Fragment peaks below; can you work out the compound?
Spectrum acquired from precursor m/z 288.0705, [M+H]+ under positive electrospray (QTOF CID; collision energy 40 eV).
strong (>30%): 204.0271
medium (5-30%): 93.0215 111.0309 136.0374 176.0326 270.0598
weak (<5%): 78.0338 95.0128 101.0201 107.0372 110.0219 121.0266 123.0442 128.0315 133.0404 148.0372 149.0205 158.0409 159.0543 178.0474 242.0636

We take [M+H]+, so the intact neutral weighs 288.0705 - 1.0073 = 287.0632 Da.
Accurate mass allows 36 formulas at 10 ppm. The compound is C10H8F3N5O2 (+0.7 ppm, 8 rings plus double bonds).
Formulas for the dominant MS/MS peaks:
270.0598 C10H7F3N5O+, loss of water (H2O)
204.0271 C8H5F3NO2+, loss of C2H4N4
176.0326 C7H5F3NO+, loss of C3H4N4O
Annotation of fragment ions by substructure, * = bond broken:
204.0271 *C(=O)c1ccc(OCC(F)(F)F)nc1
176.0326 *c1ccc(OCC(F)(F)F)nc1
The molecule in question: N-(4H-1,2,4-triazol-3-yl)-6-(2,2,2-trifluoroethoxy)pyridine-3-carboxamide (C10H8F3N5O2), SMILES O=C(Nc1nnc[nH]1)c1ccc(OCC(F)(F)F)nc1.
